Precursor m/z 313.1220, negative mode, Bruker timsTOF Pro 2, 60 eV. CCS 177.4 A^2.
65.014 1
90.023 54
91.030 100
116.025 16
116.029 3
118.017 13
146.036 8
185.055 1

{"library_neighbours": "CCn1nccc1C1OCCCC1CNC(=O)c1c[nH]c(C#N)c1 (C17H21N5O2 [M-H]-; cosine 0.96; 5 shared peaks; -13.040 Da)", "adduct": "[M-H]-", "neutral_mass": "314.1291", "formula": "C15H15FN6O", "smiles": "N#Cc1cc(C(=O)NCC2CC(F)CN2c2cccnn2)c[nH]1"}
